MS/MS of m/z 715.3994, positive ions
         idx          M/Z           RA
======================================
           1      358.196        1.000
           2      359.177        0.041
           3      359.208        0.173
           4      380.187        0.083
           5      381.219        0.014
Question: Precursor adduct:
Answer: [2M+H]+
Question: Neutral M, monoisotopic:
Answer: 357.1965
Question: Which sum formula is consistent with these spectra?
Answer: C19H24FN5O
Question: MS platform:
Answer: Bruker timsTOF Pro 2
Question: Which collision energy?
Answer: 20 eV
Question: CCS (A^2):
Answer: 270.7
